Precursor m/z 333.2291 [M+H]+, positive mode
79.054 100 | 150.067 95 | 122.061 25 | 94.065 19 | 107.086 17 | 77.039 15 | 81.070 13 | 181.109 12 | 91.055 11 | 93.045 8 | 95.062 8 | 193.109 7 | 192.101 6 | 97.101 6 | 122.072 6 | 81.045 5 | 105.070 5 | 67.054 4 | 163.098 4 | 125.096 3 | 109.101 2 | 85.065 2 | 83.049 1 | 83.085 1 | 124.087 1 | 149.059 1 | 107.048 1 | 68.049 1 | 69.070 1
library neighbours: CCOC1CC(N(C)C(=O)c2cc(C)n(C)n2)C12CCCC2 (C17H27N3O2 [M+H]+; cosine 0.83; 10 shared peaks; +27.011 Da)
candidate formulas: C15H29FN4O3 (-1.6 ppm), C18H28N4O2 (+1.8 ppm), C16H33N2O3P (-3.2 ppm), C17H33ClN2O2 (-3.7 ppm), C13H29ClN8 (+4.4 ppm); 16 CHNOPSFCl formulas within 10 ppm
formula: C18H28N4O2
precursor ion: C18H29N4O2+
fragments: 150.067 C7H8N3O+, 122.061 C7H8NO+, 107.086 C8H11+, 94.065 C6H8N+, 79.054 C6H7+
smiles: CCOC1CC(N(C)C(=O)c2ccc(N(C)C)nn2)C12CCCC2
instrument: Bruker timsTOF Pro 2
collision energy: 40 eV
ccs: 186.0
